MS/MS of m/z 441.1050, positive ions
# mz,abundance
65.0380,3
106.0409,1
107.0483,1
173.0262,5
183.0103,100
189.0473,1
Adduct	[M+H]+
Formula	C21H20N4O3S2
Fragments	183.0103 C8H7O3S+
Smiles	CS(=O)(=O)c1cccc(C(=O)N(CCCn2ccnc2)c2nc3ccccc3s2)c1
Instrument	Orbitrap ID-X
Collision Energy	NCE 60%
